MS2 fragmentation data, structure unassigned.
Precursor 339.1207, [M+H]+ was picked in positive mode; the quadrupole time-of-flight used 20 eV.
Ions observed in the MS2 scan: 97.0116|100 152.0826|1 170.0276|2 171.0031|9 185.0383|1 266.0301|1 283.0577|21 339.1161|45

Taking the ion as [M+H]+, the neutral mass is 339.1207 - 1.0073 = 338.1134 Da.
Elemental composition C16H22N2O2S2 (+3.4 ppm, RDBE 7), picked from 79 formulas within 10 ppm.
Top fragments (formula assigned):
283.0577 C12H15N2O2S2+, loss of butene (C4H8)
97.0116 C5H5S+, loss of C11H18N2O2S
Annotation: CC(C)(C)NS(=O)(=O)c1ccccc1CNCc1cccs1, C16H22N2O2S2
